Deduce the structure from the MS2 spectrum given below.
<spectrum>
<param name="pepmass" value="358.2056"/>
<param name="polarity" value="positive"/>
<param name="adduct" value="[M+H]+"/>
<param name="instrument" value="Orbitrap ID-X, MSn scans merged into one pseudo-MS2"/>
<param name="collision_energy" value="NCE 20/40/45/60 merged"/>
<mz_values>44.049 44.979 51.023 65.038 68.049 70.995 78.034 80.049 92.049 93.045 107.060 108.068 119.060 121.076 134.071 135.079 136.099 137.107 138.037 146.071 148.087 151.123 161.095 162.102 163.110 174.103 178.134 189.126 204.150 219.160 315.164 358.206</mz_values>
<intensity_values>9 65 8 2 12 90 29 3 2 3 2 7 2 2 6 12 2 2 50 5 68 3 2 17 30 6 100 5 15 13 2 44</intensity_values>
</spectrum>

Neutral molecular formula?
C19H27N5S
Structural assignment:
CC(C)(C)c1cc(N2CCN(Cc3csc(C4CC4)n3)CC2)ncn1
Give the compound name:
4-tert-butyl-6-{4-[(2-cyclopropyl-1,3-thiazol-4-yl)methyl]piperazin-1-yl}pyrimidine
